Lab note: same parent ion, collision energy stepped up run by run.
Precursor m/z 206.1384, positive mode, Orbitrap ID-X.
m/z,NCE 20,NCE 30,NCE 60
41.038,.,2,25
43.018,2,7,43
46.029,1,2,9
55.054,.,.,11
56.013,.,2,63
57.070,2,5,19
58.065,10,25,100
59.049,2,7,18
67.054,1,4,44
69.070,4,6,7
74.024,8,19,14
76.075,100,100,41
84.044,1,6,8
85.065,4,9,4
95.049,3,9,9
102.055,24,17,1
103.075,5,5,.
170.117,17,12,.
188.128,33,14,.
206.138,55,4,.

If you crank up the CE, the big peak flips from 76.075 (C3H10NO+) to 58.065 (C3H8N+).
- State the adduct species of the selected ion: [M+H]+
- Identify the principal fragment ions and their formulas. 188.128 C9H18NO3+; 170.117 C9H16NO2+; 102.055 C4H8NO2+; 76.075 C3H10NO+; 74.024 C2H4NO2+; 67.054 C5H7+; 59.049 C3H7O+; 58.065 C3H8N+
- State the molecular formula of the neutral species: C9H19NO4
- Which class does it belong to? Fatty Acyls / Fatty amides
- Please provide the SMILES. CC(C)(CO)C(O)C(=O)NCCCO
